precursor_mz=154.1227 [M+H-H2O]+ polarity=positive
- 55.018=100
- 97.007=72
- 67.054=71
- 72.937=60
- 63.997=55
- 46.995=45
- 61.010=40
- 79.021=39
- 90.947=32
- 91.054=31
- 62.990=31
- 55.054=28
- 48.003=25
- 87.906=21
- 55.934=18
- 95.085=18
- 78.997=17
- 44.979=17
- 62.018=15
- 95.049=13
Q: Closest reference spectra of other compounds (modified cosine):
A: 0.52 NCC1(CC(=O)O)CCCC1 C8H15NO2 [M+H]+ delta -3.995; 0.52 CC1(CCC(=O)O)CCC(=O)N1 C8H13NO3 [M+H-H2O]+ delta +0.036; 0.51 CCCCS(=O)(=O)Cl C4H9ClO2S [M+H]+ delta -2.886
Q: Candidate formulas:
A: C9H17NO2 (+0.3 ppm)
Q: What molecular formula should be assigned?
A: C9H17NO2
Q: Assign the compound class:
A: Amino acids, peptides, and analogues
Q: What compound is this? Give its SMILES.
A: NCC1(CC(=O)O)CCCCC1
Q: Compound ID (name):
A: gabapentin
Q: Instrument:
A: Orbitrap ID-X
Q: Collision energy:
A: 60% (normalized)
